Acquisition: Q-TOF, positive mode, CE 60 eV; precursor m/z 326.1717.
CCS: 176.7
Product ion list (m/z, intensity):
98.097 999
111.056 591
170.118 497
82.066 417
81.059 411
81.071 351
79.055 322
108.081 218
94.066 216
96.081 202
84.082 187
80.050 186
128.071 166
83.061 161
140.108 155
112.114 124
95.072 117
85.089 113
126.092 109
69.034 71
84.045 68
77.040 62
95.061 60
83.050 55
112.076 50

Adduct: [M+H]+
Formula: C15H23N3O5
Smiles: CCc1noc(COCC(=O)N2CC(C)(C)OC3COCC32)n1
